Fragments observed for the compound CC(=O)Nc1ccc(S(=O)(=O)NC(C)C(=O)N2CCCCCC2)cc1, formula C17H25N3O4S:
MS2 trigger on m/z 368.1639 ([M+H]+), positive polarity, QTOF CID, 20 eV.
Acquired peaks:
100.1125 16 C6H14N+
126.0917 4 C7H12NO+
171.1499 3 C9H19N2O+
182.0276 2 C8H8NO2S+
198.0226 35 C8H8NO3S+
233.0962 29
241.0645 23 C10H13N2O3S+
322.1590 6 C16H24N3O2S+
325.1223 8 C15H21N2O4S+
350.1541 12 C17H24N3O3S+
368.1651 100 C17H26N3O4S+
